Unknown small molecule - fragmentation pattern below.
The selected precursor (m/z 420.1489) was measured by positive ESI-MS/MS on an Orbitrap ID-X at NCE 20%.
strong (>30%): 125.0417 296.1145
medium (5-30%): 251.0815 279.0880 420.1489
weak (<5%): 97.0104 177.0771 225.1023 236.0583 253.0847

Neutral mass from [M+H]+: 420.1489 - 1.0073 = 419.1416 Da.
Neutral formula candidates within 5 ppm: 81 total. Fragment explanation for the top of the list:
C22H21N5O2S +0.1 ppm, 100%
C13H23FN9O2PS -0.2 ppm, 100%
C14H23ClFN9OS -0.6 ppm, 98%
C16H28F3NO4S2 +1.0 ppm, 99%
Equal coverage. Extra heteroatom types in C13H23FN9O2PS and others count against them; C22H21N5O2S stands (+0.1 ppm, RDBE 15).
The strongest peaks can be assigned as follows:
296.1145 C15H14N5O2+, loss of C7H8S
279.0880 C15H11N4O2+, loss of C7H11NS
125.0417 C7H9S+, loss of C15H13N5O2
Putative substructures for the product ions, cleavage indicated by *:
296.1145 *NC(=O)c1nnn(-c2ccccc2OC)c1-c1ccccn1
279.0880 *C(=O)c1nnn(-c2ccccc2OC)c1-c1ccccn1
125.0417 *C(CC)c1cccs1
Pretty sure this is CCC(NC(=O)c1nnn(-c2ccccc2OC)c1-c1ccccn1)c1cccs1 - formula checks out as C22H21N5O2S.
